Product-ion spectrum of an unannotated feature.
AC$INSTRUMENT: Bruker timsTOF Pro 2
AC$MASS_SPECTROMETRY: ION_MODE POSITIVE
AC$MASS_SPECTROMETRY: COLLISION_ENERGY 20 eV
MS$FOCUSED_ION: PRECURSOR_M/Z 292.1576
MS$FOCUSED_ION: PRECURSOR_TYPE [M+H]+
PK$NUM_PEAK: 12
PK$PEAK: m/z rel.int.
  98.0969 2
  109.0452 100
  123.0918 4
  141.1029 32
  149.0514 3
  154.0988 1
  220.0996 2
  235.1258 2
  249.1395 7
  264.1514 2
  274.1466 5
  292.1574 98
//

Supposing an [M+H]+ ion, M works out to 292.1576 - 1.0073 = 291.1503 Da.
A 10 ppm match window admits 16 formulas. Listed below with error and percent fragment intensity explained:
C11H19F2N5O2 -1.2 ppm, 93%
C14H18FN5O +2.7 ppm, 99%
C12H23FN3O2P -3.0 ppm, 88%
Scoring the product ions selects C14H18FN5O (mass error +2.7 ppm, RDBE 8).
Assigned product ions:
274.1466 C14H17FN5+, loss of water (H2O)
109.0452 C7H6F+, loss of C7H13N5O; fluorobenzyl
The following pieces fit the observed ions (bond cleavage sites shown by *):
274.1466 *CC1CCN(c2nnnn2Cc2ccccc2F)CC1
109.0452 *Cc1ccccc1F
Taken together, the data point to (1-{1-[(2-fluorophenyl)methyl]-1H-1,2,3,4-tetrazol-5-yl}piperidin-4-yl)methanol (C14H18FN5O; OCC1CCN(c2nnnn2Cc2ccccc2F)CC1).
